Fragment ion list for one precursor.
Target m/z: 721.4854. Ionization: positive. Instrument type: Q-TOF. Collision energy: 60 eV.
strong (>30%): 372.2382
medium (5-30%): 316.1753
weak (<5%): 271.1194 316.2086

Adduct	[2M+Na]+
Neutral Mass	349.2478
Precursor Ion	C36H62N10NaO4+
Fragments	372.2382 C18H31N5NaO2+; 316.1753 C14H23N5NaO2+
Formula	C18H31N5O2
Rdbe	6
Groups	amide, tertiary amine, morpholine
Smiles	CN(C)CC1COC2(CCCC2)CN1C(=O)c1ncn(C(C)(C)C)n1
